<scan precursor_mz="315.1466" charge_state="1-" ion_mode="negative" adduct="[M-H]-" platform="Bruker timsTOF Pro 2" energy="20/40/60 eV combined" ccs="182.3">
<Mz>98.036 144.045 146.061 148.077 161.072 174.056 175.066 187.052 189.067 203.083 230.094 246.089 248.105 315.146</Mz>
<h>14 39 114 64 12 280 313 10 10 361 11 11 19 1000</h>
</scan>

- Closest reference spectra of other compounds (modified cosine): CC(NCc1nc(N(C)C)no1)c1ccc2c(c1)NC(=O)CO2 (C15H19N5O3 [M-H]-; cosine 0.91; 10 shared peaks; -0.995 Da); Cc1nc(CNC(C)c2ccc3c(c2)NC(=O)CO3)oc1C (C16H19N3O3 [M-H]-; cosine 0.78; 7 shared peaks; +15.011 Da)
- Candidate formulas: C16H20N4O3 (+1.1 ppm), C13H21FN4O4 (-2.6 ppm), C15H25ClN2O3 (-4.7 ppm), C9H17FN10O2 (+5.9 ppm), C11H26FN2O5P (-7.8 ppm); 37 CHNOPSFCl formulas within 10 ppm
- MolecularFormula: C16H20N4O3
- Can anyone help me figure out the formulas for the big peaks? 203.083 C11H11N2O2-, 174.056 C10H8NO2-, 148.077 C9H10NO-, 146.061 C9H8NO-, 144.045 C9H6NO-
- Connectivity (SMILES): CC(C)c1noc(CNC(C)c2ccc3c(c2)NC(=O)CO3)n1
